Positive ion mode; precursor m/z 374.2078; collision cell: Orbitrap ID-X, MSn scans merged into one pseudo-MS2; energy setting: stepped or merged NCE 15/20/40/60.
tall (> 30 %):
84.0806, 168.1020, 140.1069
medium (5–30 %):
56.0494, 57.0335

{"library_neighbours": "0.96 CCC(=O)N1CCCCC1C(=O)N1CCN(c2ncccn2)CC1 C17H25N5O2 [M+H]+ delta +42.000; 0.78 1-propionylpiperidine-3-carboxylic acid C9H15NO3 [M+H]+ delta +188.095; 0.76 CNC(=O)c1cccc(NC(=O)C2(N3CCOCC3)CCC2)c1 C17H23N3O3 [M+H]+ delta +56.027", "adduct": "[M+H]+", "formula": "C20H27N3O4", "precursor_ion": "C20H28N3O4+", "fragments": "168.1020 C9H14NO2+; 140.1069 C8H14NO+; 84.0806 C5H10N+; 57.0335 C3H5O+; 56.0494 C3H6N+", "diagnostic_ions": "84.0806 = tetrahydropyridinium (piperidine type)", "smiles": "CCC(=O)N1CCCCC1C(=O)NC1CC(=O)N(c2cccc(OC)c2)C1"}
